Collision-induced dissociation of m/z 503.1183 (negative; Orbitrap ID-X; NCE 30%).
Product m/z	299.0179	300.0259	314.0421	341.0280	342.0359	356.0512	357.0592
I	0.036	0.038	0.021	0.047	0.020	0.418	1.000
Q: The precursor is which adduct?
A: [M-H]-
Q: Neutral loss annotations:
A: C6H10O4 (an anhydro-deoxyhexose) to 357.0592
Q: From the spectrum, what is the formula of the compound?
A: C24H24O12
Q: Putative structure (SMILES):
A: COc1cc(O)c2c(=O)c(OC3OC(C)C(O)C(O)C3O)c(-c3ccc(O)cc3)oc2c1OC(C)=O
